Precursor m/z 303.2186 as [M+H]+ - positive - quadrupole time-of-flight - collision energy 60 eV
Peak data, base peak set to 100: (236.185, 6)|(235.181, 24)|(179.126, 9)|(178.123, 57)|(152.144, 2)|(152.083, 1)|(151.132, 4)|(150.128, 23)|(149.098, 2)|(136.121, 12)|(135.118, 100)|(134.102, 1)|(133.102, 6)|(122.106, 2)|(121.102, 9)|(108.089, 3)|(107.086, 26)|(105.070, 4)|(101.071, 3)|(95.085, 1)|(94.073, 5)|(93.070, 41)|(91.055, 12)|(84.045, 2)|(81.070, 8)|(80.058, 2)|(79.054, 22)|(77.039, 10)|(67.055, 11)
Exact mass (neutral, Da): 302.2107. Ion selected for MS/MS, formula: C17H27N4O+. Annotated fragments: 178.123 C11H16NO+, 135.118 C10H15+, 93.070 C7H9+. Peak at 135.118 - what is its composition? C10H15+. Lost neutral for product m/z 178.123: C6H11N3. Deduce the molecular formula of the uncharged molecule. C17H26N4O. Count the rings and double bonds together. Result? 7. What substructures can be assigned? urea; imidazole. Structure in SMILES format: O=C(NCCCn1ccnc1)N1CC2CC3CC(C2)CC1C3.
